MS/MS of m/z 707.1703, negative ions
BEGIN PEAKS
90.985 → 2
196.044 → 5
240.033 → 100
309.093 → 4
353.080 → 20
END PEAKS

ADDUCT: [2M-H]-
NEUTRAL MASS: 354.0886
FORMULA: C15H18N2O6S
FRAGMENTS: 240.033 C10H10NO4S-, 196.044 C9H10NO2S-
GROUPS: carboxylic acid, amide, aniline nitrogen, sulfonamide, benzene ring, morpholine
SMILES: O=C(O)C1COCCN1C(=O)c1cccc(N2CCCS2(=O)=O)c1
INSTRUMENT: Bruker timsTOF Pro 2
COLLISION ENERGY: 60 eV
CCS: 247.6
